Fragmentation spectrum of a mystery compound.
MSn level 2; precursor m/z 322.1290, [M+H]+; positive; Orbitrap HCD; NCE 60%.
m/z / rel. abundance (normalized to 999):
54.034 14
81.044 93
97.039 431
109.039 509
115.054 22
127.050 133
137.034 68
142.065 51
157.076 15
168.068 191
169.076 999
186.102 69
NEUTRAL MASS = 321.1226
PRECURSOR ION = C17H16N5O2+
FRAGMENTS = 186.102 C11H12N3+, 169.076 C11H9N2+, 168.068 C11H8N2+, 137.034 C6H5N2O2+, 109.039 C5H5N2O+, 97.039 C4H5N2O+, 81.044 C4H5N2+
FORMULA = C17H15N5O2
RDBE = 13
GROUPS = amide, pyridine
SMILES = c1(=O)cccnn1CC(=O)NCc1cccnc1-c1cccnc1
